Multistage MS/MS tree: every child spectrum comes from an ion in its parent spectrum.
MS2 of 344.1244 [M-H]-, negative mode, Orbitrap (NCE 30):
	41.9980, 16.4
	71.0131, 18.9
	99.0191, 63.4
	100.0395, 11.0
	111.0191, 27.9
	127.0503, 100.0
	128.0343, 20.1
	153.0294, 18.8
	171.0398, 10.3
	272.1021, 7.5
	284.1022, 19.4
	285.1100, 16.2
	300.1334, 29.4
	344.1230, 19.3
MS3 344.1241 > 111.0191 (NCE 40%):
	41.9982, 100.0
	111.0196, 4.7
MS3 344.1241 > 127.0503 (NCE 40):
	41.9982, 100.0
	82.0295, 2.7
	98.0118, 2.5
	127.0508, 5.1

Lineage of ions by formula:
C17H18N3O5- -(C13H15NO3)-> C4H3N2O2-
formula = C17H19N3O5
smiles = COc1ccc2[nH]cc(CCN3C(=O)NC(CCC(=O)O)C3=O)c2c1
